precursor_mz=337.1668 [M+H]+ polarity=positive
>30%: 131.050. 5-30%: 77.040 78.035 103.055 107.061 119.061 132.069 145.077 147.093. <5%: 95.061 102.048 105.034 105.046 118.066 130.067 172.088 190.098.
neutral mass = 336.1586
candidate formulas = C16H29FO2S2 (+0.7 ppm), C19H20N4O2 (+2.7 ppm), C11H24F4N4OS (-3.5 ppm); 43 CHNOPSFCl formulas within 10 ppm
formula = C19H20N4O2
fragments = 147.093 C9H11N2+; 145.077 C9H9N2+; 132.069 C8H8N2+; 131.050 C9H7O+; 119.061 C7H7N2+; 103.055 C8H7+; 78.035 C5H4N+; 77.040 C6H5+
smiles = O=C(NCc1cc2ccccc2o1)NC1CCN(c2ccccn2)C1
instrument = Bruker timsTOF Pro 2
collision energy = 60 eV
ccs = 173.5
